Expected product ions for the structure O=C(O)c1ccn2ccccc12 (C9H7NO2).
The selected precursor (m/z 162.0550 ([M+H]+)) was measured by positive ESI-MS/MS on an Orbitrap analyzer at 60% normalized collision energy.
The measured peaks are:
<peaks>
45.0336 = 4
65.0386 = 4
73.0285 = 3
89.0388 = 38
90.0466 = 12
91.0544 = 26
96.0447 = 5
116.0499 = 10 "C8H6N+"
117.0577 = 100 "C8H7N+"
118.0655 = 12 "C8H8N+"
144.0449 = 7 "C9H6NO+"
</peaks>
